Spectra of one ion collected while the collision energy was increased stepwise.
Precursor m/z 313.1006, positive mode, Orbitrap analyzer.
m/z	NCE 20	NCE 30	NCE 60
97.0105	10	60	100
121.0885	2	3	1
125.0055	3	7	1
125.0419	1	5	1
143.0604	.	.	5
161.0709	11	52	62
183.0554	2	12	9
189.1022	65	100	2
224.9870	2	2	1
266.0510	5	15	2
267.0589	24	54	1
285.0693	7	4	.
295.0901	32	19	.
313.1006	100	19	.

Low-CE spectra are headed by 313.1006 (C17H17N2O2S+); high-CE spectra are headed by 97.0105 (C5H5S+).
1. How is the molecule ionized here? [M+H]+
2. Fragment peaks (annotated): 295.0901 C17H15N2OS+, 267.0589 C15H11N2OS+, 266.0510 C15H10N2OS+, 189.1022 C11H13N2O+, 183.0554 C11H7N2O+, 161.0709 C9H9N2O+, 97.0105 C5H5S+
3. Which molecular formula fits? C17H16N2O2S
4. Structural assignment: CCOc1ccc2cccc(NC(=O)Cc3cccs3)c2n1
